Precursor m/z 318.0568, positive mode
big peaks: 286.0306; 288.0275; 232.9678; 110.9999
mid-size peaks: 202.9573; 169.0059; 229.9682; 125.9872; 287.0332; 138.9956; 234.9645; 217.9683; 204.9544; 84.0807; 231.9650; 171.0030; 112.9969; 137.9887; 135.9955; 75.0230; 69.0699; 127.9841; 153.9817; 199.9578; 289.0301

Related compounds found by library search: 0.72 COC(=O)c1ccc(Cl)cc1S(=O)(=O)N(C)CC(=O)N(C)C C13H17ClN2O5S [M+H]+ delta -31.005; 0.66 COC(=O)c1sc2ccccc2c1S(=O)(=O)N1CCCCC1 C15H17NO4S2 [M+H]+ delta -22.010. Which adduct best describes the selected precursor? [M+H]+. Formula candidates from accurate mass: C13H16ClNO4S (+2.1 ppm), C9H14F3N3O2S2 (+5.0 ppm), C10H14ClF2NO6 (+5.5 ppm); 72 CHNOPSFCl formulas within 10 ppm. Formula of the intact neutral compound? C13H16ClNO4S. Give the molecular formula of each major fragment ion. 286.0306 C12H13ClNO3S+; 232.9678 C8H6ClO4S+; 110.9999 C6H4Cl+. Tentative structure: COC(=O)c1ccc(Cl)cc1S(=O)(=O)N1CCCCC1. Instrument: Bruker timsTOF Pro 2. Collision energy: stepped 20/40/60 eV. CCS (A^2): 162.9.
